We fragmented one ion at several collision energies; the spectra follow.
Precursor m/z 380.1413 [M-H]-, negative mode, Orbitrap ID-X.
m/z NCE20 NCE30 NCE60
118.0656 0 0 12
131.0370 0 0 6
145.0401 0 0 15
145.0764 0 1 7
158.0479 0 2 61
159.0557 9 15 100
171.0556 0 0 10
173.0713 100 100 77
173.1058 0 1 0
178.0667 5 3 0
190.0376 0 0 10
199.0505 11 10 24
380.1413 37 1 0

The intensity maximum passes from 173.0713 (C10H9N2O-) at low energy to 159.0557 (C9H7N2O-) at high energy.
fragments	199.0505 C11H7N2O2-, 173.0713 C10H9N2O-, 159.0557 C9H7N2O-, 158.0479 C9H6N2O-, 145.0401 C8H5N2O-
formula	C21H20FN3O3
smiles	COc1cc2c(cc1F)CCC2NC(=O)Cn1c(C)nc2ccccc2c1=O
